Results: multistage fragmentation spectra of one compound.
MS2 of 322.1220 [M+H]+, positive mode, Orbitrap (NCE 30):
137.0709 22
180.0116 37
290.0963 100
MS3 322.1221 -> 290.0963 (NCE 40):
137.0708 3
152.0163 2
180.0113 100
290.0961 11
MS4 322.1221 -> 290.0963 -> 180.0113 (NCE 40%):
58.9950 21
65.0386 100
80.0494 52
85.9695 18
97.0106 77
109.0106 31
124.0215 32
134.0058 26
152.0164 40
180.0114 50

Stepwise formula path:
C15H20N3O3S+ -(CH4O)-> C14H16N3O2S+ -(C6H10N2)-> C8H6NO2S+
formula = C15H19N3O3S
smiles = COC(=O)c1c(NC(=O)c2c(C)nn(C)c2C)sc(C)c1C
